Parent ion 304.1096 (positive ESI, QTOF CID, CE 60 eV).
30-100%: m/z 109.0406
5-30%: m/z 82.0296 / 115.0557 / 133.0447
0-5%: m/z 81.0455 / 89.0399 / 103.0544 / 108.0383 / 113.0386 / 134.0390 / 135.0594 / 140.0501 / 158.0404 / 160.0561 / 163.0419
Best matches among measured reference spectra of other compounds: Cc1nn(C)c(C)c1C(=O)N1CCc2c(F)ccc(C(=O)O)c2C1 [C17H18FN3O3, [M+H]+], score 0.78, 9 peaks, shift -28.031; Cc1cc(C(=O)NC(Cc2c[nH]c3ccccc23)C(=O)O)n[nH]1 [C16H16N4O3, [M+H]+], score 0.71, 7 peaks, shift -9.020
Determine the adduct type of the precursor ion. [M+H]+
Formula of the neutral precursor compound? C15H14FN3O3
Deduced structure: Cn1cc(C(=O)N2CCc3cc(F)c(C(=O)O)cc3C2)cn1
